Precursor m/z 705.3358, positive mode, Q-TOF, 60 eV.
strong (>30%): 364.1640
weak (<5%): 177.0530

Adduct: [2M+Na]+
Formula: C19H23N3O3
Groups: amide, aniline nitrogen, benzene ring, pyridine
Smiles: Cc1ccn(CC(=O)Nc2ccc(NC3CCOCC3)cc2)c(=O)c1
